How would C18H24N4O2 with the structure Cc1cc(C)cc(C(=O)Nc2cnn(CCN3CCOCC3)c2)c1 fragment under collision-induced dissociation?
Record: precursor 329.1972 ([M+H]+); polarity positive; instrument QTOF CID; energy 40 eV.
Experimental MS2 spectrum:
S (30-100%) at m/z 114.092.
M (5-30%) at m/z 84.081	70.065.
W (0-5%) at m/z 133.065	86.097.
CCS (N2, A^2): 193.0
